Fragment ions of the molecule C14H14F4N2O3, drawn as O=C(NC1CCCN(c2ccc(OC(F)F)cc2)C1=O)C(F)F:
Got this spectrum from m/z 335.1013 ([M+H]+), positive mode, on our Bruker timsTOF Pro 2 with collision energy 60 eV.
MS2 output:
95.030:25 116.050:9[C8H6N+] 120.045:9[C7H6NO+] 130.065:6[C9H8N+] 143.031:24[C7H5F2O+] 144.081:9[C10H10N+] 145.089:34[C10H11N+] 150.036:8[C5H6F2NO2+] 162.092:46 170.042:75 171.040:21 172.058:6 192.083:6 210.074:17 212.089:100
CCS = 172.9
